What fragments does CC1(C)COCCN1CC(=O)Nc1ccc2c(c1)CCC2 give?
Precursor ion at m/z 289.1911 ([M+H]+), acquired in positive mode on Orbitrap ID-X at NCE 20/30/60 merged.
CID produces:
44.0493=45 / 55.0540=52 / 56.0493=260 / 58.0649=128 / 72.0441=177 / 84.0804=35 / 86.0597=53 / 128.1068=810 / 134.0963=32 / 146.0962=218 / 217.1338=194 / 289.1914=999
